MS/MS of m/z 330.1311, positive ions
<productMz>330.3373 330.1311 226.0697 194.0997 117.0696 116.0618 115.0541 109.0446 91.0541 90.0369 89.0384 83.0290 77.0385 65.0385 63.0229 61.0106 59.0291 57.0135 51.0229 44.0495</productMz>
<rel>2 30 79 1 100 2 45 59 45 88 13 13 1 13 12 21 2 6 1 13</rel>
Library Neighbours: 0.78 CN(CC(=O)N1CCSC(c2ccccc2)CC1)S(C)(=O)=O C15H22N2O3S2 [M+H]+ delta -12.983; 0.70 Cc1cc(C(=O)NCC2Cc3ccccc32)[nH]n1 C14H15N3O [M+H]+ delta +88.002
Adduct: [M+H]+
Formula: C19H20FNOS
Precursor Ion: C19H21FNOS+
Fragments: 226.0697 C11H13FNOS+, 117.0696 C9H9+, 109.0446 C7H6F+, 91.0541 C7H7+, 90.0369 C3H8NS+
Smiles: O=C(Cc1ccc(F)cc1)N1CCSC(c2ccccc2)CC1
Instrument: Orbitrap ID-X, MSn scans merged into one pseudo-MS2
Collision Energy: merged NCE 20/30/40/60
